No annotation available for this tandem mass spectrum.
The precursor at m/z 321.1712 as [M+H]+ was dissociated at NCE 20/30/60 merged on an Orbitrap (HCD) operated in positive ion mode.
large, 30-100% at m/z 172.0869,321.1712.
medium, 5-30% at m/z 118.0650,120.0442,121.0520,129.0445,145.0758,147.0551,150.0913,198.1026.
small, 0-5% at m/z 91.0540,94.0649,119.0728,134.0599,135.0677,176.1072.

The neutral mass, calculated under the [M+H]+ assumption, is 321.1712 - 1.0073 = 320.1639 Da.
The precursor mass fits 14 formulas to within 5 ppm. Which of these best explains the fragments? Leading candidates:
C19H20N4O +0.7 ppm, 100%
C13H25ClF4N2 -1.0 ppm, 64%
C9H18F2N10O +1.9 ppm, 34%
C16H21FN4O2 -2.9 ppm, 100%
C17H25N2O2P -4.5 ppm, 42%
Fragment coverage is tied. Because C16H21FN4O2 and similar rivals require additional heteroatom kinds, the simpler C19H20N4O is chosen (+0.7 ppm; RDBE 12).
Annotated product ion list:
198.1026 C12H12N3+, loss of C7H9NO
172.0869 C10H10N3+, loss of C9H11NO
150.0913 C9H12NO+, loss of C10H9N3
145.0758 C9H9N2+, loss of C10H12N2O
129.0445 C8H5N2+, loss of C11H16N2O
121.0520 C7H7NO+, loss of C12H14N3
120.0442 C7H6NO+, loss of C12H15N3
118.0650 C8H8N+, loss of C11H13N3O
91.0540 C7H7+, loss of C12H14N4O
Parts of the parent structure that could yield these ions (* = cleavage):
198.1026 *CCN(CC*)c1cnc2ccccc2n1
129.0445 *c1cnc2ccccc2n1
121.0520 *N(*)c1ccccc1OC
120.0442 *N(*)c1ccccc1OC
Correct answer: COc1ccccc1N1CCN(c2cnc3ccccc3n2)CC1 with formula C19H20N4O
